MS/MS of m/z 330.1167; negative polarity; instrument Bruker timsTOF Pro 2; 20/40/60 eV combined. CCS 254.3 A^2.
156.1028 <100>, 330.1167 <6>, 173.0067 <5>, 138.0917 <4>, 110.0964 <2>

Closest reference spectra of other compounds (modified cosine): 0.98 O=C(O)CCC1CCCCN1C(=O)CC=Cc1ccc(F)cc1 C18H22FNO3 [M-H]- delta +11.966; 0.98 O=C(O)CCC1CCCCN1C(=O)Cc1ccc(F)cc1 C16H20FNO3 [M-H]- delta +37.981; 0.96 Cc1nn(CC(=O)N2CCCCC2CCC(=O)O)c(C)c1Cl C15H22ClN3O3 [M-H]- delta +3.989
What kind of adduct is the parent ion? [M-H]-
Formula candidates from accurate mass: C18H21NO3S (-0.7 ppm), C12H20F3NO6 (-0.9 ppm), C14H21NO8 (-8.3 ppm); 55 CHNOPSFCl formulas within 10 ppm
What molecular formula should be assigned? C18H21NO3S
Can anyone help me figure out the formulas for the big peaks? 173.0067 C10H5OS-; 156.1028 C8H14NO2-; 138.0917 C8H12NO-
Structure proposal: O=C(O)CCC1CCCCN1C(=O)Cc1csc2ccccc12
Proposed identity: 3-{1-[2-(1-benzothiophen-3-yl)acetyl]piperidin-2-yl}propanoic acid
